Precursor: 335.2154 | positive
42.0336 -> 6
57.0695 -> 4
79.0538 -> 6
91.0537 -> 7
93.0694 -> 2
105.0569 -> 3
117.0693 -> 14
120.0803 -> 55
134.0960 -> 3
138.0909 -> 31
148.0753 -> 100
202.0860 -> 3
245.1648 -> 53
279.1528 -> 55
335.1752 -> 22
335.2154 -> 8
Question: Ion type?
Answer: [M+H]+
Question: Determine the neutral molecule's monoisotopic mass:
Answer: 334.2079
Question: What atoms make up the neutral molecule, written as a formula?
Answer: C19H30N2OS
Question: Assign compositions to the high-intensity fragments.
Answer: 279.1528 C15H23N2OS+; 245.1648 C15H21N2O+; 148.0753 C9H10NO+; 120.0803 C8H10N+; 91.0537 C7H7+; 79.0538 C6H7+; 57.0695 C4H9+; 42.0336 C2H4N+
Question: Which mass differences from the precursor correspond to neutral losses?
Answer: C4H8 (butene) to 279.1528
Question: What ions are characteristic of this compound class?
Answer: 57.0695 = butyl cation
Question: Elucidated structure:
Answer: CN(C)c1cccc(C(=O)N2CCCCC2CSC(C)(C)C)c1
Question: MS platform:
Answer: Orbitrap ID-X
Question: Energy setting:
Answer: merged NCE 20/30/60
